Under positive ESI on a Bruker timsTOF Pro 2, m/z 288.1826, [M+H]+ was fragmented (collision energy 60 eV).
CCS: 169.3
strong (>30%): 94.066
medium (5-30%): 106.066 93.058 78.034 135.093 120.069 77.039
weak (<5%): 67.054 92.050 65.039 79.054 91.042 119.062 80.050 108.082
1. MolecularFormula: C15H21N5O
2. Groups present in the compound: aniline nitrogen, urea, pyridine
3. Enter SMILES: CN(C)c1cccc(CNC(=O)NCc2ccn(C)c2)n1
